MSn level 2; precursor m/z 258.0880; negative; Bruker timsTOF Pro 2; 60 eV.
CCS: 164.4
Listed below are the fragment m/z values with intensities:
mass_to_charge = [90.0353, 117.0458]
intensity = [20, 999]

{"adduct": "[M-H]-", "neutral_mass": "259.0957", "precursor_ion": "C13H12N3O3-", "fragments": "117.0458 C7H5N2-", "formula": "C13H13N3O3", "rdbe": "9", "groups": "amide; alcohol; benzene ring", "smiles": "Cc1nnc(-c2cccc(NC(=O)C3(O)CC3)c2)o1"}
